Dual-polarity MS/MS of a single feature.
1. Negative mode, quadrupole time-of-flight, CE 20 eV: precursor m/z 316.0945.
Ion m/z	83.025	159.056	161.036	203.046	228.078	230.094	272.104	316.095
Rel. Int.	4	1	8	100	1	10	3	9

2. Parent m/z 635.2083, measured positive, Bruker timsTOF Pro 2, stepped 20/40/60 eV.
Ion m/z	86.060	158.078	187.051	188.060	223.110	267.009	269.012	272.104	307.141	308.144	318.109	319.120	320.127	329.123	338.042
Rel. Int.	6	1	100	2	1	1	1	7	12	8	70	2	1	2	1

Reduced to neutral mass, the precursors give 317.1018 from 316.0945 as [M-H]-; 317.1005 from 635.2083 as [2M+H]+.
1. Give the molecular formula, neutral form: C15H15N3O5
2. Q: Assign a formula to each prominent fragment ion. from the [M-H]- precursor, 272.104 C14H14N3O3-, 230.094 C12H12N3O2-, 83.025 C3H3N2O-
3. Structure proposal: Cc1nc(-c2cccc(C(=O)N3CCOCC3C(=O)O)c2)no1
4. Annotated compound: 4-[3-(5-methyl-1,2,4-oxadiazol-3-yl)benzoyl]morpholine-3-carboxylic acid
